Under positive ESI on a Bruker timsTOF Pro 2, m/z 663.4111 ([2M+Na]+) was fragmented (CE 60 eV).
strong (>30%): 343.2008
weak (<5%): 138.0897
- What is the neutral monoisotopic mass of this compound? 320.2100
- Provide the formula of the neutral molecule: C18H28N2O3
- Substructure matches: alcohol; urea; benzene ring; piperidine
- Structure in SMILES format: CCCOc1ccc(CNC(=O)N2CCCC(CO)C2)c(C)c1
